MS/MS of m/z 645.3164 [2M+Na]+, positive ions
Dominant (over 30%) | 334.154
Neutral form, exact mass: 311.1634
From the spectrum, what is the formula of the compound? C18H21N3O2
Instrument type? Bruker timsTOF Pro 2
Which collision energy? 20/40/60 eV combined
CCS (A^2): 248.3
